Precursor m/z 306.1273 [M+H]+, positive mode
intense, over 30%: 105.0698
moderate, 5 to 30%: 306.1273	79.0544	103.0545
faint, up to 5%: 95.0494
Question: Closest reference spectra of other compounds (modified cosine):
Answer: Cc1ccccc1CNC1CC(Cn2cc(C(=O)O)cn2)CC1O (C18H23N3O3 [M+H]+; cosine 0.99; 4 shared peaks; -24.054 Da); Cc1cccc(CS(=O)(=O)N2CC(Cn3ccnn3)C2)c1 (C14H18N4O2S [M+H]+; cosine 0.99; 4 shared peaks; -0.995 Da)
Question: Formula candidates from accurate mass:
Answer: C9H18F3N3O5 (+0.6 ppm), C15H19N3O2S (+0.7 ppm), C23H15N (-1.4 ppm), C11H22ClF2NO4 (-1.7 ppm); 20 CHNOPSFCl formulas within 5 ppm
Question: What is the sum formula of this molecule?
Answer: C15H19N3O2S
Question: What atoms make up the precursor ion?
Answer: C15H20N3O2S+
Question: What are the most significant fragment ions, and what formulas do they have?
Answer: 105.0698 C8H9+; 103.0545 C8H7+; 79.0544 C6H7+
Question: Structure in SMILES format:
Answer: Cc1ccccc1CSc1n[nH]c(=O)n1CC1CCCO1
Question: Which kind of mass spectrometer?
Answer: Orbitrap ID-X
Question: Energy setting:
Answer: NCE 20/30/60 merged
